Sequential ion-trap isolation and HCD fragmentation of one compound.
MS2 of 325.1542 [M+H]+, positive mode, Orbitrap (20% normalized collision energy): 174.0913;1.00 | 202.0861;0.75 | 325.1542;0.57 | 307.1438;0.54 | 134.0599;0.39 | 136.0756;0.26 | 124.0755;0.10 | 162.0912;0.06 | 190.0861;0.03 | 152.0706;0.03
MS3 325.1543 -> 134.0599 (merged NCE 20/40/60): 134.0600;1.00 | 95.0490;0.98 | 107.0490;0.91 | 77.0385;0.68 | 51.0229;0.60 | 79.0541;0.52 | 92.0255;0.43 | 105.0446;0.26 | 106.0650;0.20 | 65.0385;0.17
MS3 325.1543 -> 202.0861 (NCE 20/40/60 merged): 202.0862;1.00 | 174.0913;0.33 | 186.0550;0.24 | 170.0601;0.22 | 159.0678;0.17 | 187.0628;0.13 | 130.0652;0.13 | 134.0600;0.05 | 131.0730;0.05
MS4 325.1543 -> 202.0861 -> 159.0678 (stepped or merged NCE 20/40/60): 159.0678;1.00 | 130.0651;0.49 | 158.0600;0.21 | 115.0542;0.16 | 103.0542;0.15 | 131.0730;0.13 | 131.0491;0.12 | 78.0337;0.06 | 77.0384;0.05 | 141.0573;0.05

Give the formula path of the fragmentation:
C19H21N2O3+ -(C11H13NO2)-> C8H8NO+
C19H21N2O3+ -(C7H9NO)-> C12H12NO2+ -(C2H3O)-> C10H9NO+
Question: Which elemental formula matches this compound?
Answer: C19H20N2O3
Question: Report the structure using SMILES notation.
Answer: COc1ccccc1NC1C=CC(=O)C1Nc1ccccc1OC
